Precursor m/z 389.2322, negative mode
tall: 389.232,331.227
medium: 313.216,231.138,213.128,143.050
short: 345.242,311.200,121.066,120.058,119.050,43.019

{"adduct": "[M-H]-", "formula": "C23H34O5", "precursor_ion": "C23H33O5-", "fragments": "331.227 C21H31O3-, 313.216 C21H29O2-, 311.200 C21H27O2-, 231.138 C15H19O2-, 213.128 C15H17O-, 143.050 C10H7O-, 121.066 C8H9O-, 43.019 C2H3O-", "class": "Benzenoids > Benzene and substituted derivatives > Phenoxyacetic acid derivatives", "smiles": "CCCCCC(O)CCC1C(O)CC2Cc3c(cccc3OCC(=O)O)CC21", "name": "Treprostinil", "instrument": "Orbitrap ID-X, MSn scans merged into one pseudo-MS2", "collision_energy": "merged NCE 20/30/40/45/60"}
